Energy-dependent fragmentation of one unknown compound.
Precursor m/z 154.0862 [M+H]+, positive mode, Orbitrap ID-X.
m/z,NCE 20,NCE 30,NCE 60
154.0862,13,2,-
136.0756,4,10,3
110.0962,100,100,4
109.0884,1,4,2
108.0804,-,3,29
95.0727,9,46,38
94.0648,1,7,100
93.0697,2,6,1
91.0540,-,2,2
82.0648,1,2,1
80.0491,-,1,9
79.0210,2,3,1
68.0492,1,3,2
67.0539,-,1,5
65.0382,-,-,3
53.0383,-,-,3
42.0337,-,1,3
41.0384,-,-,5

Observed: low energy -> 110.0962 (C7H12N+) base peak; high energy -> 94.0648 (C6H8N+) base peak.
Which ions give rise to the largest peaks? 136.0756 C8H10NO+, 110.0962 C7H12N+, 108.0804 C7H10N+, 95.0727 C6H9N+, 94.0648 C6H8N+. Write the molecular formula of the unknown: C8H11NO2. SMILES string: Cc1cc(C(=O)O)c(C)n1C.
